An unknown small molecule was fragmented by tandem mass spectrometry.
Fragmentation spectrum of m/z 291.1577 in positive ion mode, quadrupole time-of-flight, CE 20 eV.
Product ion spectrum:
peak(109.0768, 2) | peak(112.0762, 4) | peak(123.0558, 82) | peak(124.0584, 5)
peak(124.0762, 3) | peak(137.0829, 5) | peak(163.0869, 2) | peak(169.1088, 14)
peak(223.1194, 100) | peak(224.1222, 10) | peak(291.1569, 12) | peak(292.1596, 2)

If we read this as [M+H]+, the neutral should be 291.1577 - 1.0073 = 290.1504 Da.
22 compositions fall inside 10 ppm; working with C13H18N6O2 (+4.5 ppm; RDBE 8).
Assigned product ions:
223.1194 C10H15N4O2+, loss of C3H4N2
169.1088 C7H13N4O+, loss of C6H6N2O
137.0829 C6H9N4+, loss of C7H10N2O2
123.0558 C6H7N2O+, loss of C7H12N4O
112.0762 C6H10NO+, loss of C7H9N5O
ID: COC1CN(C(=O)CCn2cccn2)CC1c1c[nH]nn1  FORMULA: C13H18N6O2
